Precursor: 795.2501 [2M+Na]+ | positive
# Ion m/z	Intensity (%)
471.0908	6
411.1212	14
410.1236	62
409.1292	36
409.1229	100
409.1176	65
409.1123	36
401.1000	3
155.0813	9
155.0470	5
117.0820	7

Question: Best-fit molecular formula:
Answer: C20H22N2O4S
Question: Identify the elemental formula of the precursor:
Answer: C40H44N4NaO8S2+
Question: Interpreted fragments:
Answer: 155.0813 C7H11N2O2+
Question: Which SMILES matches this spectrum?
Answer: O=C(c1ccc2ccccc2c1)N1CCN(C(=O)C2CCS(=O)(=O)C2)CC1
Question: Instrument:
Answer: Bruker timsTOF Pro 2
Question: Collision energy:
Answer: 60 eV
Question: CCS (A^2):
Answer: 266.0
